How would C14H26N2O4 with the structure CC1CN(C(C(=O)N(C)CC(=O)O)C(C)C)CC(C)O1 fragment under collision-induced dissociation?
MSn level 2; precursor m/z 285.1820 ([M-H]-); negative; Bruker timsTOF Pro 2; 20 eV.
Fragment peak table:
30-100%: 241.1920 [C13H25N2O2-] 285.1815 [C14H25N2O4-] | 5-30%: 88.0404 [C3H6NO2-] 126.0923 [C7H12NO-] | 0-5%: 114.0928 [C6H12NO-] 128.1081 [C7H14NO-] 197.1695
